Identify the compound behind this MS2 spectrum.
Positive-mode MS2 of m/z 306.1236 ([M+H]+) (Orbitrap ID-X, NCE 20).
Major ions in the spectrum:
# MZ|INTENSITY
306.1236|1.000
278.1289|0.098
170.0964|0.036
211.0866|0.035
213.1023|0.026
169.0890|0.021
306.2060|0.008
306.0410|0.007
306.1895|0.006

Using [M+H]+, the arithmetic 306.1236 - 1.0073 gives 305.1163 Da for M.
19 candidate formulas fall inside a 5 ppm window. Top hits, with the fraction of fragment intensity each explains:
C18H15N3O2 -0.3 ppm, 100%
C9H17FN7O2P -0.7 ppm, 100%
C8H13F2N9O2 +1.0 ppm, 90%
C10H17ClFN7O -1.3 ppm, 90%
C13H16ClN7 +2.5 ppm, 55%
Candidate C18H15N3O2 preferred (-0.3 ppm, RDBE 13); candidates such as C9H17FN7O2P achieve the same coverage only with more heteroatom kinds.
Interpretation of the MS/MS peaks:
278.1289 C17H16N3O+, loss of carbon monoxide (CO)
211.0866 C13H11N2O+, loss of C5H5NO
170.0964 C12H12N+, loss of C6H4N2O2
Structural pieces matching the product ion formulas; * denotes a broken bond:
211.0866 *NC(=O)c1cc(C2CC2)nc2ccccc12
170.0964 *c1cc(C2CC2)nc2ccccc12
With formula C18H15N3O2, the structure that explains the spectrum is O=C(NN=Cc1ccoc1)c1cc(C2CC2)nc2ccccc12.
